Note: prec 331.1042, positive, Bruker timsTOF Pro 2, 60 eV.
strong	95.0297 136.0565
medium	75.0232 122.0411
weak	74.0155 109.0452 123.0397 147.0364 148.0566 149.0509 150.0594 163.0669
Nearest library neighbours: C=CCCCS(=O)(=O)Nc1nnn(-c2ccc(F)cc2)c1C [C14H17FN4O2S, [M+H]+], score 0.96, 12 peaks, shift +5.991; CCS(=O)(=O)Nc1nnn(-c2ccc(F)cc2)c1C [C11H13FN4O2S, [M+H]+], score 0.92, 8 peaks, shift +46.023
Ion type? [M+H]+
What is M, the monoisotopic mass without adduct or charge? 330.0962
Possible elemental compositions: C13H16F2N4O2S (+2.2 ppm), C10H15ClN8O3 (+4.1 ppm), C8H14F4N8S (-8.8 ppm); 73 CHNOPSFCl formulas within 10 ppm
What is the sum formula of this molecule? C13H16F2N4O2S
Write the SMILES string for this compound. Cc1c(NS(=O)(=O)CCCCF)nnn1-c1ccc(F)cc1
